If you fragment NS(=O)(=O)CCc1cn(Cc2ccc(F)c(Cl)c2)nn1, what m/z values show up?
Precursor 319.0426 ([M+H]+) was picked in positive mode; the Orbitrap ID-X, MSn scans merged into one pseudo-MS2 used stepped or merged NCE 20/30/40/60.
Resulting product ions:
57.013 : 0.084
66.974 : 0.033
72.984 : 0.029
81.013 : 0.041
83.029 : 0.073
107.029 : 0.295 <C7H4F+>
108.037 : 0.125 <C7H5F+>
116.990 : 0.078
143.006 : 1.000 <C7H5ClF+>
208.033 : 0.034
302.016 : 0.126 <C11H10ClFN3O2S+>
319.043 : 0.063 <C11H13ClFN4O2S+>
